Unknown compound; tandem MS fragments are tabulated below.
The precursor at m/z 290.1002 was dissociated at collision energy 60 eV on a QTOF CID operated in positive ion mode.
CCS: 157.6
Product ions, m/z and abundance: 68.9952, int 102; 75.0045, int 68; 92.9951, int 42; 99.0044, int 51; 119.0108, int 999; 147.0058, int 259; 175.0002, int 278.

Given [M+H]+, one obtains M = 290.1002 - 1.0073 = 289.0929 Da.
Taking C13H14F3NO3 from the 37 candidates at 10 ppm (+1.2 ppm error, RDBE 6).
Interpreting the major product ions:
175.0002 C7H2F3O2+, loss of C6H13NO
147.0058 C6H2F3O+, loss of C7H13NO2
119.0108 C5H2F3+, loss of C8H13NO3
99.0044 C5HF2+, loss of C8H14FNO3
Substructure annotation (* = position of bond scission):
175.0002 *C(=O)c1cc(F)c(F)c(O)c1F
147.0058 *c1cc(F)c(F)c(O)c1F
Everything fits CC1CCOCCN1C(=O)c1cc(F)c(F)c(O)c1F, a C13H14F3NO3 molecule.
